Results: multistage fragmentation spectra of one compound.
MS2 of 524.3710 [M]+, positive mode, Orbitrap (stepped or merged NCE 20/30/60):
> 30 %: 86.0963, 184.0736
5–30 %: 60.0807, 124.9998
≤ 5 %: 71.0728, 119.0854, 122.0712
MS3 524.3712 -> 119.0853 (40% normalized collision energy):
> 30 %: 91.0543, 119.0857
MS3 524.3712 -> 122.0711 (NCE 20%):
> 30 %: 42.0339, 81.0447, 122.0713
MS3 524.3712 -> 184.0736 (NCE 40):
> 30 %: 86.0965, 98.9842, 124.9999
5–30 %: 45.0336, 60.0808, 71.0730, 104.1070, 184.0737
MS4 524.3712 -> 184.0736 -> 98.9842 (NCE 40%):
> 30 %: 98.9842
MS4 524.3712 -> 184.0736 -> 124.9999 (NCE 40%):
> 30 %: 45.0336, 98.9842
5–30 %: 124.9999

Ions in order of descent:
C26H55NO7P+ -(C21H40O3)-> C5H15NO4P+ -(C5H11N)-> H4O4P+
C26H55NO7P+ -(C21H40O3)-> C5H15NO4P+ -(C3H9N)-> C2H6O4P+
Q: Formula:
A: C26H55NO7P+
Q: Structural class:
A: Glycerophospholipids / Glycerophosphocholines
Q: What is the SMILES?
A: CCCCCCCCCCCCCCCCOCC(COP(=O)(O)OCC[N+](C)(C)C)OC(C)=O
Q: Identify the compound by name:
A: Platelet activating factor
